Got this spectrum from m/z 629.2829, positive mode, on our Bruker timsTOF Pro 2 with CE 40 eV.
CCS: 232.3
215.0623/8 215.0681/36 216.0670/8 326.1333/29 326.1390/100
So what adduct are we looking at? [2M+Na]+. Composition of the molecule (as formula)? C17H21NO4. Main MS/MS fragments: 326.1333 C17H21NNaO4+; 216.0670 C12H10NO3+. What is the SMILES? C1CCCC(C(=O)O)N1C(=O)Cc1ccc2c(c1)CCCO2.
